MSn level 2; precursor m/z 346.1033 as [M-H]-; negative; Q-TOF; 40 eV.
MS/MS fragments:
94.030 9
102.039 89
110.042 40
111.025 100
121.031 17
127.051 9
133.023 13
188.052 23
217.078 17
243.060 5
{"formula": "C17H18FN3O2S", "smiles": "O=C(NCc1cccnc1Oc1cccc(F)c1)N1CCSCC1"}
